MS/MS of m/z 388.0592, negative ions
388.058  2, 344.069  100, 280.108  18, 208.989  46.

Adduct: [M-H]-
Candidate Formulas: C13H8F5N7O2 (+1.3 ppm), C15H14F3N3O4S (+2.0 ppm), C12H21ClF5NOS2 (-2.2 ppm), C14H17Cl2F4N3O (-5.2 ppm), C22H16NO2PS (+6.5 ppm); 178 CHNOPSFCl formulas within 10 ppm
Formula: C15H14F3N3O4S
Fragments: 344.069 C14H13F3N3O2S-, 208.989 C7H4F3O2S-
Neutral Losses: CO2 (carbon dioxide) to 344.069
Groups: carboxylic acid, sulfonamide, benzene ring, pyrazole, trifluoromethyl
Smiles: O=C(O)c1ccc(S(=O)(=O)Nc2cc3n(n2)CCCC3)cc1C(F)(F)F
Name: 4-({4H,5H,6H,7H-pyrazolo[1,5-a]pyridin-2-yl}sulfamoyl)-2-(trifluoromethyl)benzoic acid
Instrument: Bruker timsTOF Pro 2
Collision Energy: 20 eV
Ccs: 172.9
